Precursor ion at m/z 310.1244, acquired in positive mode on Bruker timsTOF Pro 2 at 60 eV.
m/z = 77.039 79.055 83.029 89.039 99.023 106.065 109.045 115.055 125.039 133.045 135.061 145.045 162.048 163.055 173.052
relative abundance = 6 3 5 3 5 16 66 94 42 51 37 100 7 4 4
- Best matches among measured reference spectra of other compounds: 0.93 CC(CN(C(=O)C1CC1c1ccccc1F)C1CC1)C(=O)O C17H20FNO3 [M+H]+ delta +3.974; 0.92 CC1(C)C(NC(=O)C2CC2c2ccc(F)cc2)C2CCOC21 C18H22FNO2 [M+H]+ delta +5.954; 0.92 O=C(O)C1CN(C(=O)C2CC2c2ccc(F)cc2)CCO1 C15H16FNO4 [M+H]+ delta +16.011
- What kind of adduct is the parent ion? [M+H-NH3]+
- Candidate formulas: C19H19FN2O2 (+1.9 ppm), C11H20F6N2O2 (+2.4 ppm), C15H28Cl2O3 (+6.5 ppm); 42 CHNOPSFCl formulas within 10 ppm
- Suggest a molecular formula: C19H19FN2O2
- Signature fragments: 109.045 = fluorobenzyl; 77.039 = phenyl
- Can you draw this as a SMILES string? NC(=O)CCN(C(=O)C1CC1c1cccc(F)c1)c1ccccc1
